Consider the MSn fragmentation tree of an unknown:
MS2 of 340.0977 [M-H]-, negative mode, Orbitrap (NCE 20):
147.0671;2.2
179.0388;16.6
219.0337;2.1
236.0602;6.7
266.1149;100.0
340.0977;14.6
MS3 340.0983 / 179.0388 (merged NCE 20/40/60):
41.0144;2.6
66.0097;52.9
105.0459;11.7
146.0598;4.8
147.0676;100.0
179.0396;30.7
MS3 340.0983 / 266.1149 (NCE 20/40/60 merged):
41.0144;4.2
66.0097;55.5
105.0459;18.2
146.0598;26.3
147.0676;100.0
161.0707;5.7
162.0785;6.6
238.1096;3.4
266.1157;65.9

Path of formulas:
C15H14N7OS-, minus C8H7N3O gives C7H7N4S-
State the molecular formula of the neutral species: C15H15N7OS
Deduced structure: Cc1cc(C)n2nc(SCC(=O)NN=Cc3cccnc3)nc2n1
Any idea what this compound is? 2-[(5,7-dimethyl[1,2,4]triazolo[1,5-a]pyrimidin-2-yl)sulfanyl]-N'-(3-pyridinylmethylene)acetohydrazide
